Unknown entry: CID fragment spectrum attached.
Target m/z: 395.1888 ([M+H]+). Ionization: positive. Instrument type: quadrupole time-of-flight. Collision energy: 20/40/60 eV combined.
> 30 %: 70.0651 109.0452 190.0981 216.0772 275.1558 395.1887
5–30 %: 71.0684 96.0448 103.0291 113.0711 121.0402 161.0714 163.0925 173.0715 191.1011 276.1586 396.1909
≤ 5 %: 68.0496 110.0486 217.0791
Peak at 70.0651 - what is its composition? C4H8N+
Candidate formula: C22H23FN4O2
Give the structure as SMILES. N#Cc1ccc(OC2CCN(C(=O)NCC3(c4ccccc4F)CCC3)C2)nc1
